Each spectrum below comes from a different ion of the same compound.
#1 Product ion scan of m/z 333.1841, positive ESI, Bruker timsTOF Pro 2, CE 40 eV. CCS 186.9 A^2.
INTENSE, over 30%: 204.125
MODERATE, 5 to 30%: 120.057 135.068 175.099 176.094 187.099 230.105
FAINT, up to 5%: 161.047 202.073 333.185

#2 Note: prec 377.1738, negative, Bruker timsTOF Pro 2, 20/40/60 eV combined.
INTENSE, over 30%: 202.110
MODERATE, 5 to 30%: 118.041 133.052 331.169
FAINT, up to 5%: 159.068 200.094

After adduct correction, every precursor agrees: 332.1768 from 333.1841 as [M+H]+, 332.1756 from 377.1738 as [M+HCOO]-.
1. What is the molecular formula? C16H21FN6O
2. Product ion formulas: from the [M+H]+ precursor, 230.105 C11H12N5O+
3. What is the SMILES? C1CC(Nc2ccc3nccn3n2)CN1C(=O)NC1CCC(F)C1
